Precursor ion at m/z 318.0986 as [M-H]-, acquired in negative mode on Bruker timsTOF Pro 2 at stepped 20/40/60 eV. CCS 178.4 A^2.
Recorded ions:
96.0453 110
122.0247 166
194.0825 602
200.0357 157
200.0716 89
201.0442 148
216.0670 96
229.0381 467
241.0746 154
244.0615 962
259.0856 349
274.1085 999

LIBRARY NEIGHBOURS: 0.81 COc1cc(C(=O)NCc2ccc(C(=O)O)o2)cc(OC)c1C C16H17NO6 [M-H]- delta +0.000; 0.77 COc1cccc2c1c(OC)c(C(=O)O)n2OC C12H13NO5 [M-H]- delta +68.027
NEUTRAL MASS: 319.1056
FORMULA: C16H17NO6
RDBE: 9
SMILES: COc1cc(C)c(C(=O)NCc2ccc(C(=O)O)o2)cc1OC
